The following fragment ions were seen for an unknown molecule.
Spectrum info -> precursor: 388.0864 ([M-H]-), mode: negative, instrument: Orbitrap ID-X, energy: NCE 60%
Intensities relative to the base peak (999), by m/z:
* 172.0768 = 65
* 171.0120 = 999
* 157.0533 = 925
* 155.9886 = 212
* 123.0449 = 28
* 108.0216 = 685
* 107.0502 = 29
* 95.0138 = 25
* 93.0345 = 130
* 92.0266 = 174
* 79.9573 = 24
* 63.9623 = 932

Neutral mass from [M-H]-: 388.0864 + 1.0073 = 389.0937 Da.
Of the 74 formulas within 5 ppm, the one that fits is C19H19NO6S (+0.9 ppm, RDBE 11).
Fragment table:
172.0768 C11H10NO-, loss of C8H8O5S
171.0120 C7H7O3S-, loss of C12H11NO3
155.9886 C6H4O3S-, loss of C13H14NO3
93.0345 C6H5O-, loss of C13H13NO5S
92.0266 C6H4O-, loss of C13H14NO5S
63.9623 O2S-, loss of C19H18NO4
Bond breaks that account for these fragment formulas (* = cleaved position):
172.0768 *CCc1cn(*)c2ccc(OC)cc12
171.0120 *S(=O)(=O)c1ccc(OC)cc1
155.9886 *Oc1ccc(S(*)(=O)=O)cc1
93.0345 *Oc1ccc(*)cc1
It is Indeglitazar, C19H19NO6S; SMILES string COc1ccc(S(=O)(=O)n2cc(CCC(=O)O)c3cc(OC)ccc32)cc1.
Classification: Organoheterocyclic compounds > Indoles and derivatives > Indolyl carboxylic acids and derivatives
